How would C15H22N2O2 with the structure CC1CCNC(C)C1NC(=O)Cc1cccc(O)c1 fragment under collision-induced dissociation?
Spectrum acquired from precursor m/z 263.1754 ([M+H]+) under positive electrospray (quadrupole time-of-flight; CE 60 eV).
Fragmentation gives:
Small (<5%): 97.089 [C6H11N+] 110.097 [C7H12N+] | Medium (5-30%): 70.066 [C4H8N+] 79.054 [C6H7+] 82.065 [C5H8N+] 83.074 [C5H9N+] 96.081 [C6H10N+] | Large (>30%): 77.039 [C6H5+] 107.050 [C7H7O+] 112.113 [C7H14N+]
